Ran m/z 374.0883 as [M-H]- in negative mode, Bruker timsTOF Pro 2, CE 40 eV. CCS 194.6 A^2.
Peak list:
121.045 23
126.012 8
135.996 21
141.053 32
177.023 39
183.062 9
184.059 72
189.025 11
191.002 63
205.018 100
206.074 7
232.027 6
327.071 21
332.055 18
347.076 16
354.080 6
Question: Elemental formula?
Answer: C19H16ClF2N3O
Question: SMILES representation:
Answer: Cc1c(NC(=O)c2ccc(C(C)(F)F)cc2)cnn1-c1ccc(Cl)cc1
